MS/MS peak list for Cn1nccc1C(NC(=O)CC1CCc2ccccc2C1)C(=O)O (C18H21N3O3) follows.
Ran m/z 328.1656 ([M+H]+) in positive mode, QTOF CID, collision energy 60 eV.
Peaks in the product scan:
strong (>30%): 95.0605 129.0701
medium (5-30%): 91.0544 128.0622
weak (<5%): 83.0611 105.0707 115.0550 117.0699 127.0547 131.0858
Collision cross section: 178.0
